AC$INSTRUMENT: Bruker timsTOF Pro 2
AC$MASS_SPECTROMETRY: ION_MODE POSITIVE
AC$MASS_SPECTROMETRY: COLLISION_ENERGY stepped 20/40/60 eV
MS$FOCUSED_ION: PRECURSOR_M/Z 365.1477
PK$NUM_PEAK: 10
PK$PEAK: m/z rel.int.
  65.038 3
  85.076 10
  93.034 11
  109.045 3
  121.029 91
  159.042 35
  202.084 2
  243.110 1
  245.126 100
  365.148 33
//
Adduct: [M+H]+
Formula: C19H19F3N2O2
Smiles: O=C(c1ccccc1O)N1CCN(Cc2ccc(C(F)(F)F)cc2)CC1
